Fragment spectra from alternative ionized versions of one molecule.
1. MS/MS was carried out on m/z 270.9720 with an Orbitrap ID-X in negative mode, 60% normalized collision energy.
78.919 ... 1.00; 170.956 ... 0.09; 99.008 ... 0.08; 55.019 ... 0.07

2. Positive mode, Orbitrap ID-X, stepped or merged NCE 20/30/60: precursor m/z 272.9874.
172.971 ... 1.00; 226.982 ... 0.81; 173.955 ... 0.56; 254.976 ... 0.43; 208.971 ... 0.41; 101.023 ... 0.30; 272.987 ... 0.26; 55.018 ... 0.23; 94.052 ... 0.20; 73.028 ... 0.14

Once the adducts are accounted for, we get 271.9793 from 270.9720 as [M-H]-, 271.9801 from 272.9874 as [M+H]+.
Identify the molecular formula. C9H9BrN2O3
Exercise: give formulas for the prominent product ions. from the [M-H]- precursor, 170.956 C5H4BrN2-; 99.008 C4H3O3-; 78.919 Br-; 55.019 C3H3O-
Identify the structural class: Organic nitrogen compounds > Organonitrogen compounds > N-arylamides
Propose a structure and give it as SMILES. O=C(O)CCC(=O)Nc1ccc(Br)cn1
What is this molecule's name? Bikinin
